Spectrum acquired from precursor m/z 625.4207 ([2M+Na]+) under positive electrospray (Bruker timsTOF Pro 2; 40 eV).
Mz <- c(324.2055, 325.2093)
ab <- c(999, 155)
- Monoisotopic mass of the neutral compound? 301.2154
- Which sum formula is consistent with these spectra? C18H27N3O
- Main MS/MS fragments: 324.2055 C18H27N3NaO+
